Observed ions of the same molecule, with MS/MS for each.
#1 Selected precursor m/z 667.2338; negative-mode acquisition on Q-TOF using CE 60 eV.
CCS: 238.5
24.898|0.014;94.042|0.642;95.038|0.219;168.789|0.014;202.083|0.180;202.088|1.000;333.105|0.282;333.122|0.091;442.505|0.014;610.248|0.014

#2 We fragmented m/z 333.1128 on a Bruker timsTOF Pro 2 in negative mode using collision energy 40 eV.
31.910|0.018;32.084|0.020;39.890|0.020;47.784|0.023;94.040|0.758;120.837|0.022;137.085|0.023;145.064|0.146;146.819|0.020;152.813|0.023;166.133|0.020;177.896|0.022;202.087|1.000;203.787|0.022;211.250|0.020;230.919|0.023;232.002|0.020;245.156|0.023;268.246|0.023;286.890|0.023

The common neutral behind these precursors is 334.1205 from 667.2338 as [2M-H]-; 334.1201 from 333.1128 as [M-H]-.
1. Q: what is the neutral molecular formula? C16H19ClN4O2
2. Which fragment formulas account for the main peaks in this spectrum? from the [2M-H]- precursor, 202.088 C12H12NO2-; 94.042 C4H4N3-
3. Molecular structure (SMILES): c1ccc(Cl)c(C2(C(=O)NC(C)c3nc[nH]n3)CCOCC2)c1
